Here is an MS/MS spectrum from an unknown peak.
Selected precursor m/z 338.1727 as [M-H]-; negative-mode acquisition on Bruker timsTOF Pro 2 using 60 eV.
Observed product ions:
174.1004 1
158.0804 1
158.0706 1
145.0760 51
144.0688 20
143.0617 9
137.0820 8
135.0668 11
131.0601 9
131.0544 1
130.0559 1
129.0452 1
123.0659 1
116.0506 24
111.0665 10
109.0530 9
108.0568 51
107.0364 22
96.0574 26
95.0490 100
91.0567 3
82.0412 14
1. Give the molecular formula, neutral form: C17H21N7O
2. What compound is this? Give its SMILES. Cc1cccc2nc(CNC(=O)C3Cn4c(C)nnc4CN3)n(C)c12
